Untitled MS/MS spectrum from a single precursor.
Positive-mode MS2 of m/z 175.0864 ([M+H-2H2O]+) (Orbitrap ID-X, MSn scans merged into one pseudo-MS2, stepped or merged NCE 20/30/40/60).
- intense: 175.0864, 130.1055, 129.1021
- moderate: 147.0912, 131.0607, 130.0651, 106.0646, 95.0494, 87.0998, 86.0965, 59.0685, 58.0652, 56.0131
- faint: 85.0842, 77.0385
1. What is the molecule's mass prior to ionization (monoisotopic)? 210.1004
2. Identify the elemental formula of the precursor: C10H11N2O+
3. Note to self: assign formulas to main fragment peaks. 147.0912 C9H11N2+; 131.0607 C8H7N2+; 106.0646 C7H8N+
4. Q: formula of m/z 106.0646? C7H8N+
5. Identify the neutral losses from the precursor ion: CO (carbon monoxide) to 147.0912
6. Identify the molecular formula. C10H14N2O3
7. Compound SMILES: Cn1cc(C(=O)O)c(C2CCOCC2)n1
8. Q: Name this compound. 1-methyl-3-(oxan-4-yl)-1H-pyrazole-4-carboxylic acid
